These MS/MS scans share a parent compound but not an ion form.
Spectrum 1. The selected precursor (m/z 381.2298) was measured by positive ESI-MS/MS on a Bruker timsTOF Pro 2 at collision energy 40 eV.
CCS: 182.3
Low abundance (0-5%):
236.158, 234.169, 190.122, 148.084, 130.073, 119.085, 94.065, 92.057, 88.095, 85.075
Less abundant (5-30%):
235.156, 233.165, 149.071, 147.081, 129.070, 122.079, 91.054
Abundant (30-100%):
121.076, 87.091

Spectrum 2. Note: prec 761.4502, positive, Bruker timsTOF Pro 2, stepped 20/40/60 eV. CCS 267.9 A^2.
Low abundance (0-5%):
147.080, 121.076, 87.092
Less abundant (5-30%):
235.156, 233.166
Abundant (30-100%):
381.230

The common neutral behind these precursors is 380.2225 from 381.2298 as [M+H]+, 380.2215 from 761.4502 as [2M+H]+.
FORMULA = C22H28N4O2
FRAGMENTS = from the [M+H]+ precursor, 235.156 C12H19N4O+; 233.165 C14H21N2O+; 147.081 C10H11O+; 121.076 C7H9N2+; 87.091 C4H11N2+
SMILES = c1ccccc1CCCC(=O)N1CCN(C(=O)C2CCc3cn[nH]c3C2)CC1
